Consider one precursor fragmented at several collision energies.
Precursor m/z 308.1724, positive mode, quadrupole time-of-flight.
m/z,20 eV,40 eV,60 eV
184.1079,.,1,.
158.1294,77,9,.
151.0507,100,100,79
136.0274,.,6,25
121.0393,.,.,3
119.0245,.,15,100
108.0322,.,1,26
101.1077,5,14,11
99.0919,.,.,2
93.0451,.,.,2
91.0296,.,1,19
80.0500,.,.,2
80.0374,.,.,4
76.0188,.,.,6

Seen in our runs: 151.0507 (C7H7N2O2+) tops the low-energy scan, 119.0245 (C6H3N2O+) tops the high-energy scan.
adduct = [M+H]+
formula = C14H21N5O3
smiles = COc1cc(NC(=O)NCC(=O)N2CCN(C)CC2)ccn1
